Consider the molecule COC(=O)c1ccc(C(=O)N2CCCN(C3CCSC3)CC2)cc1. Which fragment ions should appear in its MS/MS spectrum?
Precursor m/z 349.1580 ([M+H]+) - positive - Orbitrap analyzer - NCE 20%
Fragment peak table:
- above 30% of base peak: 349.1577 [C18H25N2O3S+]
- 5-30%: 87.0262 [C4H7S+], 220.0970 [C12H14NO3+], 263.1392 [C14H19N2O3+]
